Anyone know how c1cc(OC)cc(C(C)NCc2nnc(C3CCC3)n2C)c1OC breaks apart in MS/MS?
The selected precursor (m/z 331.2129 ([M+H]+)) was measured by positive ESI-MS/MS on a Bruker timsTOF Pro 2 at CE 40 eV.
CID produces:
strong (>30%): 150.068 165.092 [C10H13O2+] 167.130 [C8H15N4+]
medium (5-30%): 105.070 [C8H9+] 110.072 [C5H8N3+] 122.072 [C6H8N3+] 135.044 [C8H7O2+] 135.081 [C9H11O+] 138.103 [C7H12N3+] 139.098 [C6H11N4+] 150.103 [C8H12N3+]
weak (<5%): 103.054 [C8H7+]
